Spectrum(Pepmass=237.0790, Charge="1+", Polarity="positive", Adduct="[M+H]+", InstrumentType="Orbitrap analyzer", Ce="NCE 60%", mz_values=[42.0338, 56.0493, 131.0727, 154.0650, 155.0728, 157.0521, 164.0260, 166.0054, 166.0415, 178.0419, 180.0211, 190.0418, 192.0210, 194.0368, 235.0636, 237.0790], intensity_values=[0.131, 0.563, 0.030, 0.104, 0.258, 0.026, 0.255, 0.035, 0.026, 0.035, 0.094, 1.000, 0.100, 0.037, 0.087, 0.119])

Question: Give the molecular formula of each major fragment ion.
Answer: 190.0418 C11H9ClN+, 155.0728 C11H9N+, 56.0493 C3H6N+
Question: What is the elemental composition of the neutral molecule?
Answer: C12H13ClN2O
Question: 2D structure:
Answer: O=C1Nc2cc(Cl)ccc2C12CCNCC2
